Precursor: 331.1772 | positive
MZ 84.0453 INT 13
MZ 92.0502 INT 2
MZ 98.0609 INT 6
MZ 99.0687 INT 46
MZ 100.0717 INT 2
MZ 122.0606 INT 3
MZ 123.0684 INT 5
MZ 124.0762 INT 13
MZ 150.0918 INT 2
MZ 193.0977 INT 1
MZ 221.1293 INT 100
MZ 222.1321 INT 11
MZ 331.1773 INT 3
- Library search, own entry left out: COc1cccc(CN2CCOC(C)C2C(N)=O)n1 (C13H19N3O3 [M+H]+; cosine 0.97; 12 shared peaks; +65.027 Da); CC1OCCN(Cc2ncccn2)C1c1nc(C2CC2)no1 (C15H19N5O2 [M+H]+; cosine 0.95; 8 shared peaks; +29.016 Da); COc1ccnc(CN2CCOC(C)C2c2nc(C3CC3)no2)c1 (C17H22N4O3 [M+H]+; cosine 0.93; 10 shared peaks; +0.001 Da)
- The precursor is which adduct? [M+H]+
- Neutral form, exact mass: 330.1692
- Which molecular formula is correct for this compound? C17H22N4O3
- Propose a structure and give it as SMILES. COc1cccc(CN2CCOC(C)C2c2nc(C3CC3)no2)n1
- Instrument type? Bruker timsTOF Pro 2
- Energy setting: 20/40/60 eV combined
- Collision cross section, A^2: 174.3
